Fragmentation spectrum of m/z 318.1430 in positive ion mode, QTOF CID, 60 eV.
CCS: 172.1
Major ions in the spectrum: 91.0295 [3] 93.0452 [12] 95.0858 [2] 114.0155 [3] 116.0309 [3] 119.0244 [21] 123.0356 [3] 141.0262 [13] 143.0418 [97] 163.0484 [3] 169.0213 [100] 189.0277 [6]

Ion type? [M+H]+
Q: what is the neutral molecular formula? C14H18F3N3O2
Putative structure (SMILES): C1(O)CCCCC1CNC(=O)Nc1ccc(C(F)(F)F)nc1
